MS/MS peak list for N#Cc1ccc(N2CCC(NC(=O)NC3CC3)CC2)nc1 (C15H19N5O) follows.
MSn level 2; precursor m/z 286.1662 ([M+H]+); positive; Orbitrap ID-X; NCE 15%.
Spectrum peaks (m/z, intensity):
- over 30%: 58.0651, 229.1083, 286.1662
- 5 to 30%: 186.1026, 203.1290
- up to 5%: 132.0557
